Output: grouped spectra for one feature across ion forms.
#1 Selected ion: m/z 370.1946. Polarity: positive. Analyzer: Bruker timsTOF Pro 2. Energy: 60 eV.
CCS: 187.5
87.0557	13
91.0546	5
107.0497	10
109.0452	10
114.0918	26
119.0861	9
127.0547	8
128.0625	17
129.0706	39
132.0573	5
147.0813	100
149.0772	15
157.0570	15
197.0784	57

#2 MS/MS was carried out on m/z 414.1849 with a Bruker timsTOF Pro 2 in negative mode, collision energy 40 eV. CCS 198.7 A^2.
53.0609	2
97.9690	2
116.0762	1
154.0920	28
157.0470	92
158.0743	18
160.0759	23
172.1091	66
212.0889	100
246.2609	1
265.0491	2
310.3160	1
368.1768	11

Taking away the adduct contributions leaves 369.1873 from 370.1946 as [M+H]+; 369.1867 from 414.1849 as [M+HCOO]-.
Question: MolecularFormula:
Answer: C18H25F2N3O3
Question: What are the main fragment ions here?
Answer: from the [M+H]+ precursor, 197.0784 C11H11F2O+, 114.0918 C6H12NO+, 109.0452 C7H6F+, 107.0497 C7H7O+, 87.0557 C3H7N2O+
Question: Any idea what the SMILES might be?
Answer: O=C(NCCN1CCOCC1)NC1CCCc2cc(OC(F)F)ccc21
